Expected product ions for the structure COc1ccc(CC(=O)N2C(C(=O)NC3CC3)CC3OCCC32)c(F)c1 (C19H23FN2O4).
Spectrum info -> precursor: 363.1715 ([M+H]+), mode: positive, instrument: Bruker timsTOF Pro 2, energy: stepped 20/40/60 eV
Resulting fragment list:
94.0658 (rel. 32)
109.0454 (rel. 2)
112.0764 (rel. 100)
139.0560 (rel. 41)
197.1293 (rel. 14)
278.1195 (rel. 45)
363.1722 (rel. 13)
